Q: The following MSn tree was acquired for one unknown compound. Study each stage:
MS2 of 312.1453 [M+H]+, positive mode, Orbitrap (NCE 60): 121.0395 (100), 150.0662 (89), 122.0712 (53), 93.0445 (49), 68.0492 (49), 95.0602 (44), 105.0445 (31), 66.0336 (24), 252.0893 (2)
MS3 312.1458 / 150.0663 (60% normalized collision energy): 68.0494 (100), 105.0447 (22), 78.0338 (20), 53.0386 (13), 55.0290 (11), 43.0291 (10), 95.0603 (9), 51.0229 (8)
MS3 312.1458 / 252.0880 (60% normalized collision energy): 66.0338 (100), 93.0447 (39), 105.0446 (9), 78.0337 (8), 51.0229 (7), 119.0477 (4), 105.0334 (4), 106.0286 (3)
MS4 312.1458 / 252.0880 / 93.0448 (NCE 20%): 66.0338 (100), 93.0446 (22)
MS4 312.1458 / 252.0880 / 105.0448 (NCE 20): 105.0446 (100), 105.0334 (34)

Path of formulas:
C16H18N5O2+, minus C9H10N2O gives C7H8N3O+
C16H18N5O2+, minus C3H8O gives C13H10N5O+, minus C8H5N3O gives C5H5N2+
C16H18N5O2+, minus C3H8O gives C13H10N5O+, minus C7H5N3O gives C6H5N2+
{"formula": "C16H17N5O2", "smiles": "c1(CC(=O)Nc2cc(-c3ccco3)nn2C(C)C)cncnc1"}
